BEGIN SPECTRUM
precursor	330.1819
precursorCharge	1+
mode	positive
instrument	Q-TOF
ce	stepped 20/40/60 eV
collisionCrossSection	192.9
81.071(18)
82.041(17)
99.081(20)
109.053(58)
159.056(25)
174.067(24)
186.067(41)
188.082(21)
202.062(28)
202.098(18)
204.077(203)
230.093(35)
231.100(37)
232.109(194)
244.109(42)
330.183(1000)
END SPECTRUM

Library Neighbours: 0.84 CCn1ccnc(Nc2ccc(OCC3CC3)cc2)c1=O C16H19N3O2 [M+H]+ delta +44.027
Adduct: [M+H]+
Candidate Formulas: C11H29ClN5O2P (-0.4 ppm), C18H23N3O3 (+2.1 ppm), C16H28NO4P (-3.0 ppm), C14H29ClFNO4 (-7.0 ppm), C18H26ClF2N (+7.4 ppm); 35 CHNOPSFCl formulas within 10 ppm
Formula: C18H23N3O3
Fragments: 244.109 C13H14N3O2+; 232.109 C12H14N3O2+; 230.093 C12H12N3O2+; 204.077 C10H10N3O2+; 186.067 C10H8N3O+; 109.053 C6H7NO+
Smiles: CCn1ccnc(Nc2ccc(OCC3CCOCC3)cc2)c1=O
